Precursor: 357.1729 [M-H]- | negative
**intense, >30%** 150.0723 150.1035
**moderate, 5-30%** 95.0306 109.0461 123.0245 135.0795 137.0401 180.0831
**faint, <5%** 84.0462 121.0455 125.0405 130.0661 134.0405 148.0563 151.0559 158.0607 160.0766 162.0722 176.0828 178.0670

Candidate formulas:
C19H23FN4O2 (-0.9 ppm), C11H25ClF2N8O (-1.7 ppm), C20H27N2O2P (-2.3 ppm), C13H30N2O7S (+7.8 ppm), C14H29F2N2O4P (-8.7 ppm); 57 CHNOPSFCl formulas within 10 ppm
What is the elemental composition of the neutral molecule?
C19H23FN4O2
Total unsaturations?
10
Notes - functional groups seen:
urea; benzene ring; morpholine; pyrimidine; aryl fluoride
Annotated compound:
N-(2-tert-butylpyrimidin-5-yl)-2-(3-fluorophenyl)morpholine-4-carboxamide
2D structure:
CC(C)(C)c1ncc(NC(=O)N2CCOC(c3cccc(F)c3)C2)cn1
Instrument:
Bruker timsTOF Pro 2
Collision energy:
40 eV
CCS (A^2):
196.9
